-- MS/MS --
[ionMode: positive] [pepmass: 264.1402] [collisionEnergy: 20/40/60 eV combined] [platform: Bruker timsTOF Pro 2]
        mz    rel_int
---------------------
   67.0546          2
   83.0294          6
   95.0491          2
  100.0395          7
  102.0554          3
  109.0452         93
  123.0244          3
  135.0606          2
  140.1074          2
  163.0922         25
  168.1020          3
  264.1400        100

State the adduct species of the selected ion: [M+H]+
Exact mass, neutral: 263.1322
Write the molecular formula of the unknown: C15H18FNO2
Which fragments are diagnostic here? 109.0452 = fluorobenzyl
Canonical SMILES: O=C(N1CC(O)C1)C1(c2ccc(F)cc2)CCCC1
